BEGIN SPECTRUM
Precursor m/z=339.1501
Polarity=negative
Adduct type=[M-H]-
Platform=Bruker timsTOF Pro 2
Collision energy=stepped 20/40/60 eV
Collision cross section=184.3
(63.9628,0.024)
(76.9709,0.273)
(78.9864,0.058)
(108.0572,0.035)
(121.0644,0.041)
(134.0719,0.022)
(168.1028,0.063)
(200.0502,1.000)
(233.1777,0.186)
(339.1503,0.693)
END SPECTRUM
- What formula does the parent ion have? C15H23N4O3S-
- m/z 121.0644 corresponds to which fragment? C8H9O-
- Proposed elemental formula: C15H24N4O3S
- Detected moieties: amide
- Translate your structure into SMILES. CC1CCCCC1NC(=O)CS(=O)(=O)c1nnc(C2CC2)n1C
